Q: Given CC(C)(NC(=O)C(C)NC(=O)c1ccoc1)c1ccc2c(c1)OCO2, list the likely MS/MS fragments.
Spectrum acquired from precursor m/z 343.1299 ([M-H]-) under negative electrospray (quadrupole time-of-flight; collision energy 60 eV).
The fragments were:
67.0194, 0.214
91.0198, 1.000
93.0351, 0.197
94.0293, 0.204
108.0454, 0.060
113.0368, 0.028
118.0312, 0.058
119.0509, 0.025
121.0295, 0.255
133.0638, 0.086
133.0663, 0.086
134.0607, 0.375
136.0392, 0.031
160.0428, 0.024
162.0556, 0.046
199.0460, 0.029
